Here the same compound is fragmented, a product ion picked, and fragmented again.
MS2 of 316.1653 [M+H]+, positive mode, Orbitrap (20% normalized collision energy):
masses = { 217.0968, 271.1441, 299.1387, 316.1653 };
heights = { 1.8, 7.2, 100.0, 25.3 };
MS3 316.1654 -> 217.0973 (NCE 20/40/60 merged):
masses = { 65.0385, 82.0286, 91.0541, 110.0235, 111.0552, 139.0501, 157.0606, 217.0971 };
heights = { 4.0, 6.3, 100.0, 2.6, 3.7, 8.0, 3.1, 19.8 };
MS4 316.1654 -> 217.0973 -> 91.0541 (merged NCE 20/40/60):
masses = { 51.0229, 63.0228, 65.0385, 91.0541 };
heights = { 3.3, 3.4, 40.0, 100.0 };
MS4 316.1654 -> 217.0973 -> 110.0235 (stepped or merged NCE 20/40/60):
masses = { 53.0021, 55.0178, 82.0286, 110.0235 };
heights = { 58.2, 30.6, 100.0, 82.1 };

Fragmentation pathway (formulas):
C17H22N3O3+ -(C5H9NO)-> C12H13N2O2+ -(C5H6N2O2)-> C7H7+
C17H22N3O3+ -(C5H9NO)-> C12H13N2O2+ -(C7H9N)-> C5H4NO2+
Formula:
C17H21N3O3
Assigned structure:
NC(=O)C1CCN(C2CC(=O)N(Cc3ccccc3)C2=O)CC1
